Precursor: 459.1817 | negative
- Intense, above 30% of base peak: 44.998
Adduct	[M+HCOO]-
Formula	C20H26N6O2S
Smiles	c1cc(N2CC3CCN(S(=O)(=O)c4c(C)nn(C(C)C)c4C)C3C2)ncc1C#N
Instrument	Orbitrap ID-X
Collision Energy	NCE 60
